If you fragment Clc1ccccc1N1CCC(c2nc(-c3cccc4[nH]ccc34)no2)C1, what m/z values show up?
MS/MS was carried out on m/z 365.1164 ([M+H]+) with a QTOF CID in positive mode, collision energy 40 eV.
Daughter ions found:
69.034 25, 111.000 37, 116.050 31, 117.057 22, 130.066 31, 138.011 360, 140.026 139, 143.073 30, 144.081 41, 145.089 42, 156.056 49, 158.072 32, 170.072 39, 178.042 141, 180.058 999, 184.051 24, 190.042 46, 206.037 71, 208.053 55
